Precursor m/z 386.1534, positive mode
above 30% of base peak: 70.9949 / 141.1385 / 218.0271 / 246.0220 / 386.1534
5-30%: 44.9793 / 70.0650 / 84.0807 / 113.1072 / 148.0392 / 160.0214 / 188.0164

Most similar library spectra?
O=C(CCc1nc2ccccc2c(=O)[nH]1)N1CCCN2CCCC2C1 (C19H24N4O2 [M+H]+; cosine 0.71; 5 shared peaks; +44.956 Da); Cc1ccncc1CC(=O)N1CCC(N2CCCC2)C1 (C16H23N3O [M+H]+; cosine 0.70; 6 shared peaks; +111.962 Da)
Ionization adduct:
[M+H]+
Formula:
C20H23N3O3S
Which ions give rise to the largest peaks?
246.0220 C12H8NO3S+, 218.0271 C11H8NO2S+, 141.1385 C8H17N2+, 113.1072 C6H13N2+, 70.0650 C4H8N+
functional_groups:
amide; tertiary amine; benzene ring; pyrrolidine; thiazole
SMILES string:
O=C(Cc1csc(-c2ccc3c(c2)OCO3)n1)N1CCC(N2CCCC2)C1
Which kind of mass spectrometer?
Orbitrap ID-X, MSn scans merged into one pseudo-MS2
CE:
NCE 20/30/40/45/60 merged
